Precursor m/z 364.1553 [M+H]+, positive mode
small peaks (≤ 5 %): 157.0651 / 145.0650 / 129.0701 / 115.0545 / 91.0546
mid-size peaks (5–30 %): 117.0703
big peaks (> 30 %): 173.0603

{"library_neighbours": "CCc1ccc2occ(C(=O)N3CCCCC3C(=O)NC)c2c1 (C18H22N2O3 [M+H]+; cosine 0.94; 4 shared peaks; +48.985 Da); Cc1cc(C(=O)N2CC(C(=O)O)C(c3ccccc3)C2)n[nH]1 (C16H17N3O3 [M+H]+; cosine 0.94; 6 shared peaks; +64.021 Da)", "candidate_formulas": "C19H22FNO5 (-0.5 ppm), C22H21NO4 (+2.7 ppm), C17H30ClNOS2 (+6.3 ppm), C15H23F6NS (+6.8 ppm), C16H26ClNO6 (+8.7 ppm); 76 CHNOPSFCl formulas within 10 ppm", "formula": "C22H21NO4", "fragments": "173.0603 C11H9O2+; 129.0701 C10H9+; 117.0703 C9H9+", "rdbe": "13", "smiles": "Cc1cc2cc(C(=O)N3CC(C(=O)O)C(c4ccccc4)C3)oc2cc1C", "instrument": "Bruker timsTOF Pro 2", "collision_energy": "40 eV", "ccs": "192.4"}
